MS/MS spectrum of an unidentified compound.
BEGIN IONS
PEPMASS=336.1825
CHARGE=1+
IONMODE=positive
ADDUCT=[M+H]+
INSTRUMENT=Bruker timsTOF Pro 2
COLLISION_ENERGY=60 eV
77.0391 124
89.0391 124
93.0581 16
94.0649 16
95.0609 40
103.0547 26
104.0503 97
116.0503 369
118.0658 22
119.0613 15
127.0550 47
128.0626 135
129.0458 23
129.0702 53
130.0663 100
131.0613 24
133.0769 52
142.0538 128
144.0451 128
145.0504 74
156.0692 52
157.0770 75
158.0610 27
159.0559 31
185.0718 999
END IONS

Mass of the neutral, [M+H]+ basis: 336.1825 - 1.0073 = 335.1752 Da
Of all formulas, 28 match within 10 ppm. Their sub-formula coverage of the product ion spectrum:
C16H22FN5O2 -1.6 ppm, 97%
C19H21N5O +1.8 ppm, 97%
C17H26N3O2P -3.1 ppm, 97%
Coverage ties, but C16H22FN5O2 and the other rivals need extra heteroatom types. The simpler C19H21N5O is right (+1.8 ppm; RDBE 12).
Which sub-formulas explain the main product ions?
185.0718 C11H9N2O+, loss of C8H13N3
142.0538 C9H6N2+, loss of C10H16N3O
116.0503 C8H6N+, loss of C11H16N4O
104.0503 C7H6N+, loss of C12H16N4O
77.0391 C6H5+, loss of C13H17N5O; phenyl
Substructure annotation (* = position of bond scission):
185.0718 *C(=O)c1cn(-c2ccccc2)nc1C
142.0538 *c1cn(-c2ccccc2)nc1*
77.0391 *c1ccccc1
Identity: 3-methyl-4-[2-(1-methyl-1H-pyrazol-4-yl)pyrrolidine-1-carbonyl]-1-phenyl-1H-pyrazole, C19H21N5O, structure C(=O)(c1cn(-c2ccccc2)nc1C)N1CCCC1c1cnn(C)c1.
